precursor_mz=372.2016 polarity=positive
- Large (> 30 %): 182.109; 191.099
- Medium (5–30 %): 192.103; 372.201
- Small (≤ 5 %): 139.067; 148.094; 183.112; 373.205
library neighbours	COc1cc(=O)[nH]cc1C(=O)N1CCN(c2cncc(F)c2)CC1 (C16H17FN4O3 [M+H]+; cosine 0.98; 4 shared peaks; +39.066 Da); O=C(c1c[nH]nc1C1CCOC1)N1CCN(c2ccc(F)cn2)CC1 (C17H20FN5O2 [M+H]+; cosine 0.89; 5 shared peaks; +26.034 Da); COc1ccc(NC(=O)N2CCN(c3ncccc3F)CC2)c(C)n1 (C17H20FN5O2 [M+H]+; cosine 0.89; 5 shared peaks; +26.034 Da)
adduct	[M+H]+
neutral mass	371.1933
formula	C17H24F3N5O
smiles	O=C(NCC1CCCN1CC(F)F)N1CCN(c2ncccc2F)CC1
instrument	Bruker timsTOF Pro 2
collision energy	20 eV
ccs	188.1
